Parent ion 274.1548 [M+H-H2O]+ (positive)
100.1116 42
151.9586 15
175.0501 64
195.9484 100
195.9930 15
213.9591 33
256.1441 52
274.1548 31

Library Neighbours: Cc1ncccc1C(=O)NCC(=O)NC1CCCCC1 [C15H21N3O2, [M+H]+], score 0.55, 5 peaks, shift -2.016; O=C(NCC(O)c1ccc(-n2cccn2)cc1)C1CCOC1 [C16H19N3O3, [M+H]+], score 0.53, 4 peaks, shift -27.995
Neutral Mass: 291.1583
Formula: C15H21N3O3
Rdbe: 7
Smiles: c1(=O)n(CC(=C)C)c(=O)n(CC(=C)C)c(=O)n1CC(=C)C
Instrument: Orbitrap ID-X
Collision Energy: NCE 15%
